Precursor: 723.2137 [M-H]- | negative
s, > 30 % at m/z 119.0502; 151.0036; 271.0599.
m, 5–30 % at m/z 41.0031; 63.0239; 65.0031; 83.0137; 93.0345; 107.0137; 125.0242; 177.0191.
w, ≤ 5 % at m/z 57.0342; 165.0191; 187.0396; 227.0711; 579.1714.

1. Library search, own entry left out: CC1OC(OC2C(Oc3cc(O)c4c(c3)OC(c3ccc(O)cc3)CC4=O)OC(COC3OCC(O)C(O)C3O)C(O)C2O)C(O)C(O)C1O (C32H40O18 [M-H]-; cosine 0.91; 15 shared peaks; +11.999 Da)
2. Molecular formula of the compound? C33H40O18
3. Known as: Melitidin
4. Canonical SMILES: CC1OC(OC2C(Oc3cc(O)c4c(c3)OC(c3ccc(O)cc3)CC4=O)OC(COC(=O)CC(C)(O)CC(=O)O)C(O)C2O)C(O)C(O)C1O
5. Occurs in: Citrus reticulata, Citrus deliciosa
6. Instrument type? Orbitrap ID-X, MSn scans merged into one pseudo-MS2
7. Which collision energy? NCE 20/30/40/60 merged
